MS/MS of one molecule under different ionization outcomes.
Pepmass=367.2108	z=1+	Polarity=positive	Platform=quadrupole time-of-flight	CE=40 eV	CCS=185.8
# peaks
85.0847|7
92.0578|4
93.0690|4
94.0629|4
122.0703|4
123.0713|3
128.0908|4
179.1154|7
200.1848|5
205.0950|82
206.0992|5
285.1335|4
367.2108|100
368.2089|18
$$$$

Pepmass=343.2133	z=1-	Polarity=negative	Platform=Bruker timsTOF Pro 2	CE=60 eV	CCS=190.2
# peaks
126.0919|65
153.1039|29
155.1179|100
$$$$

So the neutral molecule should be 344.2216 from 367.2108 as [M+Na]+, 344.2206 from 343.2133 as [M-H]-.
What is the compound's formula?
C19H28N4O2
For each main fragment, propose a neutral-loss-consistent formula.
from the [M-H]- precursor, 155.1179 C8H15N2O-; 153.1039 C8H13N2O-; 126.0919 C7H12NO-
Structure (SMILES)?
O=C(NCCNC(=O)C1CCCC1)NC1CCN(c2ccccc2)C1
